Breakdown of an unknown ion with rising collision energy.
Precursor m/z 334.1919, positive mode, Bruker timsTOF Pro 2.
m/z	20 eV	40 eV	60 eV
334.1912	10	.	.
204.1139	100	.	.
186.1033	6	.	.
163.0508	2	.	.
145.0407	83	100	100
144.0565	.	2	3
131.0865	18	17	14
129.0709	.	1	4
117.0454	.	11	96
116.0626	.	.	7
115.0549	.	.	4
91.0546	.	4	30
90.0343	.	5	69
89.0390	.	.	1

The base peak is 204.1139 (C11H14N3O+) when the collision energy is low and 145.0407 (C8H5N2O+) when it is high.
ADDUCT	[M+H]+
FRAGMENTS	204.1139 C11H14N3O+, 145.0407 C8H5N2O+, 131.0865 C10H11+, 117.0454 C7H5N2+, 91.0546 C7H7+
FORMULA	C21H23N3O
SMILES	CCCN(C(=O)c1cccc2cn[nH]c12)C1CCc2ccccc2C1
NAME	N-propyl-N-(1,2,3,4-tetrahydronaphthalen-2-yl)-1H-indazole-7-carboxamide
